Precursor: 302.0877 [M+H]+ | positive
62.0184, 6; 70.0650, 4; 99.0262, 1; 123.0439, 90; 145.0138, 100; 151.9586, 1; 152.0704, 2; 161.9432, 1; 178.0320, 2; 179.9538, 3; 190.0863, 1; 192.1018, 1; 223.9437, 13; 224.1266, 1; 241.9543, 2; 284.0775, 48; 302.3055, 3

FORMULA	C13H19NO3S2
NEUTRAL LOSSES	H2O (water) to 284.0775
RDBE	5
GROUPS	amide; alcohol; thioether; furan
SMILES	O=C(NCC1(O)CSCCSC1)c1cc(C)oc1C
NAME	N-[(6-Hydroxy-1,4-dithiepan-6-yl)methyl]-2,5-dimethylfuran-3-carboxamide
INSTRUMENT	Orbitrap ID-X
COLLISION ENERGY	NCE 20%
